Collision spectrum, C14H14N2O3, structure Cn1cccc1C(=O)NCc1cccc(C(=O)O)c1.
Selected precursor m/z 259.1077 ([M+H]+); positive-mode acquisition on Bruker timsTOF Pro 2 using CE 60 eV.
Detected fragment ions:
Ion m/z	rel. int.
135.0447	61
133.0285	4
108.0453	25
107.0499	37
105.0340	5
91.0551	16
90.0470	4
89.0393	36
82.0664	17
80.0506	12
79.0551	20
77.0398	100
CCS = 161.1
